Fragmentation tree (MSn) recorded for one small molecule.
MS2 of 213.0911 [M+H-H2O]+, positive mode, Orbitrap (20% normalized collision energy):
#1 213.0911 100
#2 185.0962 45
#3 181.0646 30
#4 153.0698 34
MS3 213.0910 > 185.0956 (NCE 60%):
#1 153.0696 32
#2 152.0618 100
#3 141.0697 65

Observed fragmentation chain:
C14H13O2+ -(CO)-> C13H13O+
- Candidate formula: C14H14O3
- Predicted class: Kavalactones
- Compound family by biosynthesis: Shikimates and Phenylpropanoids > Styrylpyrones > Kavalactones and derivatives
- Any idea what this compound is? Kawain
- Write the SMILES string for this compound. COC1=CC(=O)OC(C=Cc2ccccc2)C1
- Source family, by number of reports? Piperaceae
